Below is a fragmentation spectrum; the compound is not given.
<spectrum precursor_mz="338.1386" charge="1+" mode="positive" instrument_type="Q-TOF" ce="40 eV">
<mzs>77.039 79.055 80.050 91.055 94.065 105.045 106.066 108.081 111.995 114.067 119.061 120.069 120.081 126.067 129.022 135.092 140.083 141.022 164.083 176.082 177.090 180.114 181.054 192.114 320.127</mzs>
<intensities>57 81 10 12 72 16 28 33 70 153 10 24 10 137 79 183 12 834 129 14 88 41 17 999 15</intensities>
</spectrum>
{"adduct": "[M+H]+", "neutral_mass": "337.1306", "precursor_ion": "C15H21ClN5O2+", "fragments": "192.114 C10H14N3O+; 164.083 C8H10N3O+; 141.022 C6H6ClN2+; 135.092 C8H11N2+; 129.022 C5H6ClN2+; 126.067 C5H8N3O+; 114.067 C4H8N3O+; 79.055 C6H7+", "formula": "C15H20ClN5O2", "rdbe": "8", "groups": "alcohol; aniline nitrogen; pyridine; aryl chloride", "smiles": "Cn1nc(C2CC(O)C(CNc3ncccc3Cl)C2)n(C)c1=O"}
